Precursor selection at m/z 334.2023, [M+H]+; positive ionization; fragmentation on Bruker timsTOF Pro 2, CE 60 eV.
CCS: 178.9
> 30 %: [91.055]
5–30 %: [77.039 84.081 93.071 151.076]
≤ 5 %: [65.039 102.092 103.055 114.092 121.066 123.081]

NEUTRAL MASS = 333.1940
PRECURSOR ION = C19H28NO4+
FRAGMENTS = 151.076 C9H11O2+; 123.081 C8H11O+; 121.066 C8H9O+; 103.055 C8H7+; 93.071 C7H9+; 91.055 C7H7+; 84.081 C5H10N+; 77.039 C6H5+
DIAGNOSTIC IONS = 91.055 = benzyl/tropylium; 84.081 = tetrahydropyridinium (piperidine type); 77.039 = phenyl
FORMULA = C19H27NO4
RDBE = 7
GROUPS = amide, methoxy, benzene ring, piperidine
SMILES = COc1cccc(OC)c1CC(=O)N1CCCC(OCC2CC2)C1
